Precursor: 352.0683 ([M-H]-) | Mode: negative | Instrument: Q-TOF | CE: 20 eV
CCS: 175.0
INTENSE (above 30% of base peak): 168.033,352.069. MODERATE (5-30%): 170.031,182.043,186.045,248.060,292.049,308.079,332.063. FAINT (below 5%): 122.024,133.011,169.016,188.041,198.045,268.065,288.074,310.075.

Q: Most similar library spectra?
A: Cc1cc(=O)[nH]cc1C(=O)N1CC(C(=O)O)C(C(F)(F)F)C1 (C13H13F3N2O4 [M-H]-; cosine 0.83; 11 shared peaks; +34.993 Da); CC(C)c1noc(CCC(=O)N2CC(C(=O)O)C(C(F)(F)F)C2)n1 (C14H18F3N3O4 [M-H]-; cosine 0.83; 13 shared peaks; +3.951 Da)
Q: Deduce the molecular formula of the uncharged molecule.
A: C13H15ClF3N3O3
Q: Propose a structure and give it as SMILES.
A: Cc1nn(CC(=O)N2CC(C(=O)O)C(C(F)(F)F)C2)c(C)c1Cl
